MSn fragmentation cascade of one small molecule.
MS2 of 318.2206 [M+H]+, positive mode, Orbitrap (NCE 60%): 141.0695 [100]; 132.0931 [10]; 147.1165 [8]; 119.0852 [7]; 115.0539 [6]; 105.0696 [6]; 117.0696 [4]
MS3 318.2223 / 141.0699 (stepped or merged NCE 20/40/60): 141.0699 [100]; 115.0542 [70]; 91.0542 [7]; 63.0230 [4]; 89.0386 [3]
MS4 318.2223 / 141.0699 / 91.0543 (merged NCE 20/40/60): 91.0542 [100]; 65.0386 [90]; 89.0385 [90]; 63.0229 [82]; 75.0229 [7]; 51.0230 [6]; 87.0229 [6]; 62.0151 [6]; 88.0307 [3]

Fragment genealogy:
C23H28N+, minus C12H19N gives C11H9+, minus C4H2 gives C7H7+
Formula	C23H27N
Class	Naphthalenes
Smiles	CN(Cc1ccc(C(C)(C)C)cc1)Cc1cccc2ccccc12
Name	butenafine
